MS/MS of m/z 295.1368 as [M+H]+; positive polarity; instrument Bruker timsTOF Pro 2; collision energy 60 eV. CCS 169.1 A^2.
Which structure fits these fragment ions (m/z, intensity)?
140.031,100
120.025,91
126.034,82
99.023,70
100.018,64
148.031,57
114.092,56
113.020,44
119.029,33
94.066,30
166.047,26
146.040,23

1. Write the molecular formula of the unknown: C14H16F2N4O
2. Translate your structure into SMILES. OC1CCN(Cc2cn(-c3c(F)cccc3F)nn2)CC1
